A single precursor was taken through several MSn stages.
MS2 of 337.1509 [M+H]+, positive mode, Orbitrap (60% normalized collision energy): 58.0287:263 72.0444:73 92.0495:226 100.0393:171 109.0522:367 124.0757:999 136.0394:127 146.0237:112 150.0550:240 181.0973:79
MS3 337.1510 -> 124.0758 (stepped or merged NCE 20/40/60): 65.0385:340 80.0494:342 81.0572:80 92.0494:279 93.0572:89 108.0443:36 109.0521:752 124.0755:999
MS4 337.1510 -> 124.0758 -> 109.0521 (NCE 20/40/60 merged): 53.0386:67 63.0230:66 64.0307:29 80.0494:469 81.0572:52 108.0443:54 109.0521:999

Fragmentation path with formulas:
C15H21N4O5+ -(C8H11N3O4)-> C7H10NO+ -(CH3)-> C6H7NO+
1. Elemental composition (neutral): C15H20N4O5
2. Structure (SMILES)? CNC(=O)c1ccc(OC)c(NC(=O)CNC(=O)CNC(C)=O)c1
